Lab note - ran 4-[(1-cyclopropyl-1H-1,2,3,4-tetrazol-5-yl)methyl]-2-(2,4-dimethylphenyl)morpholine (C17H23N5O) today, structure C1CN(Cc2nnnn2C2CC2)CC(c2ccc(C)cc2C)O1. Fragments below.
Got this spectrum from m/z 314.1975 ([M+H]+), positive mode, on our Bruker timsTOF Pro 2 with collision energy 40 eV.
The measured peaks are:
105.0704 11 C8H9+
119.0860 52 C9H11+
131.0863 38 C10H11+
133.1017 39 C10H13+
142.0783 8 C11H10+
144.0822 16 C10H10N+
145.0886 15 C10H11N+
145.1017 26 C11H13+
146.0983 9 C10H12N+
158.0975 23 C11H12N+
159.1044 25 C11H13N+
174.1282 26 C12H16N+
188.1075 7 C12H14NO+
202.1232 8 C13H16NO+
204.1390 100 C13H18NO+
